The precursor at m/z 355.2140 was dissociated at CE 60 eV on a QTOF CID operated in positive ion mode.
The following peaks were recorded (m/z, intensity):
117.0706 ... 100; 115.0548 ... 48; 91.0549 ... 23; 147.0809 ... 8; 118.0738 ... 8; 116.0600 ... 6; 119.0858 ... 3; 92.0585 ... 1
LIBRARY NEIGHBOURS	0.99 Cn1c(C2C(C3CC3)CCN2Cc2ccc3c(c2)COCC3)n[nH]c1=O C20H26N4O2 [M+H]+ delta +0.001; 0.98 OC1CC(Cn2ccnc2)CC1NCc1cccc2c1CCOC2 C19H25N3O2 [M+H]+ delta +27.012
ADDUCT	[M+H]+
FORMULA	C20H26N4O2
FRAGMENTS	117.0706 C9H9+, 115.0548 C9H7+, 91.0549 C7H7+
GROUPS	tertiary amine; benzene ring; pyrrolidine
SMILES	Cn1c(C2C(C3CC3)CCN2Cc2cccc3c2CCOC3)n[nH]c1=O
